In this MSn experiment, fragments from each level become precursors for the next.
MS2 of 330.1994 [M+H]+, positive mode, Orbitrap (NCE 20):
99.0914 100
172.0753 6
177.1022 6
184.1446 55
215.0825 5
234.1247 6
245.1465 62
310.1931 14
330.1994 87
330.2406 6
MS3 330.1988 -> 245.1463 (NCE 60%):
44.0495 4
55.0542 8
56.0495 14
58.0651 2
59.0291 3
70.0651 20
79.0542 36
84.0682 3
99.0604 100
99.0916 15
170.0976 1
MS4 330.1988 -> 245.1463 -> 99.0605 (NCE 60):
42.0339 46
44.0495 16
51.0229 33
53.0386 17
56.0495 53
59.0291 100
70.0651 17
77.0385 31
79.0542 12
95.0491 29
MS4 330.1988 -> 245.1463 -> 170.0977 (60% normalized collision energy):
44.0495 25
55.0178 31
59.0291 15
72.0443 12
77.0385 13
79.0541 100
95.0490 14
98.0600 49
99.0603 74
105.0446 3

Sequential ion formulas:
C16H26F2N3O2+ -(C4H7NO)-> C12H19F2N2O+ -(C6H11FN2O)-> C6H8F+
C16H26F2N3O2+ -(C4H7NO)-> C12H19F2N2O+ -(C3H6FN)-> C9H13FNO+
FORMULA	C16H25F2N3O2
SMILES	O=C(CN1CCN(C(=O)C2CCCC(F)(F)C2)CC1)NC1CC1
